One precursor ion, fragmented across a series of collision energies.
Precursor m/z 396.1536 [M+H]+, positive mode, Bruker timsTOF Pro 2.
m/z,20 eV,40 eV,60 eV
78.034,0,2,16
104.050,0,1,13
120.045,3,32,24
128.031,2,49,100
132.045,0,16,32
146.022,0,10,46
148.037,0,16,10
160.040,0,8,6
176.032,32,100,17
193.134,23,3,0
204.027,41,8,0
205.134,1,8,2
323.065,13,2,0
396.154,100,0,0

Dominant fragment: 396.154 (C19H21F3N3O3+) at low energy, 128.031 (C6H4F2N+) at high energy.
FRAGMENTS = 323.065 C15H10F3N2O3+; 204.027 C8H5F3NO2+; 193.134 C11H17N2O+; 176.032 C7H5F3NO+; 148.037 C6H5F3N+; 146.022 C6H3F3N+; 132.045 C8H6NO+; 128.031 C6H4F2N+
FORMULA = C19H20F3N3O3
SMILES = CCN(CC)C(=O)c1ccc(NC(=O)COc2cccc(C(F)(F)F)n2)cc1
